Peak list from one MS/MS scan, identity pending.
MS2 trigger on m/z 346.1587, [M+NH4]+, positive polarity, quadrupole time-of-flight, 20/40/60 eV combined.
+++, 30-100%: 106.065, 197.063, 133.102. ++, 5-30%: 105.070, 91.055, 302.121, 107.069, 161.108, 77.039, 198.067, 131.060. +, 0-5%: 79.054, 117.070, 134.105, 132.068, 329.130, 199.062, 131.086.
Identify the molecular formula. C18H20N2O2S. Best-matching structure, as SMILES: CC(C)(C)c1ccc(S(=O)(=O)N(CC#N)c2ccccc2)cc1.
